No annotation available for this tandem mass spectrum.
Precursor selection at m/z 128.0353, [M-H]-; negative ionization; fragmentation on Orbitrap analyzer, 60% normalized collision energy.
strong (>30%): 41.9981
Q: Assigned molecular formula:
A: C5H7NO3
Q: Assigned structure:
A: O=C1CC(C(=O)O)CN1
